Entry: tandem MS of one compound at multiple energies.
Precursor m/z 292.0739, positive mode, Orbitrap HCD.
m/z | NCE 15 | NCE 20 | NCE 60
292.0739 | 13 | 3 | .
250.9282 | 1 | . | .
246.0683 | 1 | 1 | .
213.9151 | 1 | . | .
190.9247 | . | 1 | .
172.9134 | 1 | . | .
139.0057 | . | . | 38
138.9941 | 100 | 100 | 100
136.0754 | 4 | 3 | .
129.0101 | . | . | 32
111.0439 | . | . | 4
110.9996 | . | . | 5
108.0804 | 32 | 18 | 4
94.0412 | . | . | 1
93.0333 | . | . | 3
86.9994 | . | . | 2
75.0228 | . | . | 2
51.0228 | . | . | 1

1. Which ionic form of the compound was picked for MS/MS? [M+H]+
2. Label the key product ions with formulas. 138.9941 C7H4ClO+, 108.0804 C7H10N+
3. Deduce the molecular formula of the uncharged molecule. C15H14ClNO3
4. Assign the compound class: Organic oxygen compounds > Organooxygen compounds > Carbonyl compounds
5. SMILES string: c1(Cl)ccc(C(=O)c2c(C)cc(CC(=O)O)n2C)cc1
6. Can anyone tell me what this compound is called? zomepirac
